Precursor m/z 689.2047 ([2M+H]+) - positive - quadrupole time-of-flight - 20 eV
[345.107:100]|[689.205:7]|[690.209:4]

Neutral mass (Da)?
344.0984
Which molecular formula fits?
C15H15F3N2O4
